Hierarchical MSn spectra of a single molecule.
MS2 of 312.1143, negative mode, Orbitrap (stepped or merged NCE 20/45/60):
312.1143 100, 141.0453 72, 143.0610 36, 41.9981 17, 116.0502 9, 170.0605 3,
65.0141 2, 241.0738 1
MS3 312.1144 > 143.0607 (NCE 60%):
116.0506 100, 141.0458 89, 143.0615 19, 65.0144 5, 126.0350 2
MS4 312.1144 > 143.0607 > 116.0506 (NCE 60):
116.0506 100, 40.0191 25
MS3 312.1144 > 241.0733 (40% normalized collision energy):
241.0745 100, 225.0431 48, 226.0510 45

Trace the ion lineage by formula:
C20H14N3O- -(C11H7NO)-> C9H7N2- -(CHN)-> C8H6N-
Precursor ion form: [M-H]-
Top-ranked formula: C20H15N3O
Predicted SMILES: c1ccc2c(C=NNC(=O)c3cccc4ccccc34)c[nH]c2c1
